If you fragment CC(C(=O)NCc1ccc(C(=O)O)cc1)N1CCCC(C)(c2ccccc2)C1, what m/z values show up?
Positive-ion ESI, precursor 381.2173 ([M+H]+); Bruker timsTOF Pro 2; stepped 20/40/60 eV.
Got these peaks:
81.0705	3	C6H9+
91.0548	33	C7H7+
105.0703	7	C8H9+
117.0703	11	C9H9+
202.1599	100	C14H20N+
381.2185	68	C23H29N2O3+
